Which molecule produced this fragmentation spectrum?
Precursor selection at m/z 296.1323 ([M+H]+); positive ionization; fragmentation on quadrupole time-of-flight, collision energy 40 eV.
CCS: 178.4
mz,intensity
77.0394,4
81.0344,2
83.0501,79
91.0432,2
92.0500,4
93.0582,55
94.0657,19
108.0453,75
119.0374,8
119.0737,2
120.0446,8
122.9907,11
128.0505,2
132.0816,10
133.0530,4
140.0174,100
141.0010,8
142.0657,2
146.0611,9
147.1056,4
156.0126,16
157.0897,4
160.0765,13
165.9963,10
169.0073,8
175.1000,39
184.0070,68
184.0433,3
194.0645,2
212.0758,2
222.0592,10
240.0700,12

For [M+H]+ the neutral molecule weighs 296.1323 - 1.0073 = 295.1250.
20 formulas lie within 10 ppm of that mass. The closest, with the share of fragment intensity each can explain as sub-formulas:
C13H15F2N5O +1.9 ppm, 94%
C15H21NO3S +2.7 ppm, 98%
C8H18FN7O2S +8.0 ppm, 94%
Only C15H21NO3S explains m/z 122.9907, assigning it to C6H3OS+; C13H15F2N5O does not.
Assigned: C15H21NO3S; ppm error +2.7; rings + double bonds 6.
The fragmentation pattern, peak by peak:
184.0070 C7H6NO3S+, loss of C8H16
175.1000 C11H13NO+, loss of C4H9O2S
156.0126 C6H6NO2S+, loss of C9H16O
140.0174 C6H6NOS+, loss of C9H16O2
94.0657 C6H8N+, loss of C9H14O3S
93.0582 C6H7N+, loss of C9H15O3S
83.0501 C5H7O+, loss of C10H15NO2S
Bond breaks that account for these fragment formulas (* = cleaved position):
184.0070 *C(=O)Nc1ccc(S(*)(=O)=O)cc1
175.1000 *c1ccc(NC(=O)C2CC2C)cc1
156.0126 *Nc1ccc(S(*)(=O)=O)cc1
94.0657 *Nc1ccc(*)cc1
Structure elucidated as CC1CC1C(=O)Nc1ccc(S(=O)(=O)C(C)(C)C)cc1; its formula is C15H21NO3S.
